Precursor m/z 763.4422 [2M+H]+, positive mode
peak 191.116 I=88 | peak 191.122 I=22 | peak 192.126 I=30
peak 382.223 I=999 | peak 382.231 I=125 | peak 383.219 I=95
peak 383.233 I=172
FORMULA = C21H27N5O2
FRAGMENTS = 382.223 C21H28N5O2+
SMILES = CC1CN(c2ccc(CNC(=O)N(Cc3ccccn3)C3CC3)cn2)CCO1
INSTRUMENT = Bruker timsTOF Pro 2
COLLISION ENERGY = 20 eV
